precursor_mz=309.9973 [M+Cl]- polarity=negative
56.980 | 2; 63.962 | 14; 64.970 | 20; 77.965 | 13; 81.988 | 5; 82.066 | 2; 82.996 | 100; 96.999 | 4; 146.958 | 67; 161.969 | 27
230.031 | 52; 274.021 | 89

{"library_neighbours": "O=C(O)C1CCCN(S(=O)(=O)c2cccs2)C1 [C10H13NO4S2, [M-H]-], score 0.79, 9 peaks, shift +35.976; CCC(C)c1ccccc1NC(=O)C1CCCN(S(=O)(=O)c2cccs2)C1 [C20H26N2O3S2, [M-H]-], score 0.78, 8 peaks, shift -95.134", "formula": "C10H13NO4S2", "neutral_losses": "ClH (hydrogen chloride) to 274.021", "smiles": "c1csc(S(=O)(=O)N2CCC(C(=O)O)CC2)c1", "instrument": "Orbitrap ID-X, MSn scans merged into one pseudo-MS2", "collision_energy": "NCE 15/20/40/60 merged"}
